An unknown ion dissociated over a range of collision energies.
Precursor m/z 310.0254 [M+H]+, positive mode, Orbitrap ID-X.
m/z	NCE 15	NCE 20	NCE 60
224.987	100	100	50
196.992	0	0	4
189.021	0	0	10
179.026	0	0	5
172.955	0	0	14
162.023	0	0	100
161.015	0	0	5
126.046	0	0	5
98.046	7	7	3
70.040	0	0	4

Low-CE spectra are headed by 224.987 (C11H7Cl2O+); high-CE spectra are headed by 162.023 (C10H7Cl+).
Q: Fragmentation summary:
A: 224.987 C11H7Cl2O+, 162.023 C10H7Cl+
Q: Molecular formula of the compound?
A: C12H9Cl2N5O
Q: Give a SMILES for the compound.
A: n1n[nH]nc1NCc1ccc(-c2cc(Cl)ccc2Cl)o1
